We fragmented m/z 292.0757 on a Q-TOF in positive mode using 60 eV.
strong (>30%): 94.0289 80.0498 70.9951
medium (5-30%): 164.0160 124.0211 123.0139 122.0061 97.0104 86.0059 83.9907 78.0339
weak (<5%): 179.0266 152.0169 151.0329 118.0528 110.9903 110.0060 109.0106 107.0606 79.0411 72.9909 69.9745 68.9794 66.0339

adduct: [M+H]+
candidate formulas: C13H13N3O3S (+2.3 ppm), C9H13N3O8 (-6.3 ppm), C8H19FNO5PS (-7.3 ppm); 49 CHNOPSFCl formulas within 10 ppm
formula: C13H13N3O3S
precursor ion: C13H14N3O3S+
fragments: 164.0160 C8H6NOS+, 152.0169 C7H6NOS+, 124.0211 C6H6NS+, 123.0139 C6H5NS+, 122.0061 C6H4NS+, 86.0059 C3H4NS+, 83.9907 C3H2NS+
smiles: CCCc1nn(Cc2csc(-c3ccoc3)n2)c(=O)o1
